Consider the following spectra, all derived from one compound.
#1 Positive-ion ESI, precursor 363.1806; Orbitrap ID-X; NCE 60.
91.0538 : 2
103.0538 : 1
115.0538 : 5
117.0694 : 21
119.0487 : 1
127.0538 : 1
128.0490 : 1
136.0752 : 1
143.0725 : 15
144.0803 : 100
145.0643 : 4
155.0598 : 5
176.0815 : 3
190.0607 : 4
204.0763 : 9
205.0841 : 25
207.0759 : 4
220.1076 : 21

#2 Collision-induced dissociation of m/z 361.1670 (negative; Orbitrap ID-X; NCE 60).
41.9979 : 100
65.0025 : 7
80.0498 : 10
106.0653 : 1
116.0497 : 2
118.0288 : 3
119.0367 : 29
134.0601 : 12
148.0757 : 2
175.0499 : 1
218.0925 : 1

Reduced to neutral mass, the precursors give 362.1733 from 363.1806 as [M+H]+, 362.1743 from 361.1670 as [M-H]-.
1. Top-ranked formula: C21H22N4O2
2. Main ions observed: from the [M-H]- precursor, 41.9979 CNO-
3. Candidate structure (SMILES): Cc1noc2nc(C(C)C)cc(C(=O)NCCc3c[nH]c4ccccc34)c12
